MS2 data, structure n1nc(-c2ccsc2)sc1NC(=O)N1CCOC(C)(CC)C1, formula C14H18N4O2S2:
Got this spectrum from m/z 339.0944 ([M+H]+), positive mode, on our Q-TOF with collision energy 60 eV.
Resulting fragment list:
m/e,int (%),Annotation
110.0068,100,
209.9799,89,C7H4N3OS2+
108.9990,34,
123.0020,27,
141.9785,17,
150.9968,12,
166.9738,12,C6H3N2S2+
100.9812,11,
